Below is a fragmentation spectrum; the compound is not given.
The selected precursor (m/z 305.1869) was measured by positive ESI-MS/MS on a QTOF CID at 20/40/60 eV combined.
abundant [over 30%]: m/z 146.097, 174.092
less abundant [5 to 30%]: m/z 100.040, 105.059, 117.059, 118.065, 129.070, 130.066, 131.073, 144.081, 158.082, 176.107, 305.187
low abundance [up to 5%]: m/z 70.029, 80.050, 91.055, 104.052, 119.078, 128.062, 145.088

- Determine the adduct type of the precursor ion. [M+H]+
- Monoisotopic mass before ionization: 304.1787
- Which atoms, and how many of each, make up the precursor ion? C17H25N2O3+
- Annotated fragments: 174.092 C11H12NO+; 158.082 C7H12NO3+; 146.097 C10H12N+; 131.073 C9H9N+; 130.066 C9H8N+; 117.059 C8H7N+; 105.059 C7H7N+; 100.040 C4H6NO2+
- Deduce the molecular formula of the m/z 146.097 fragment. C10H12N+
- Going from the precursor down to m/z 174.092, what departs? C6H13NO2
- Determine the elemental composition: C17H24N2O3
- What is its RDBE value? 7
- Predicted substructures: amide; methoxy; pyrrolidine
- Annotation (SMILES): COC1CN(C(=O)c2cc(C3CC3)[nH]c2C2CC2)CC1OC
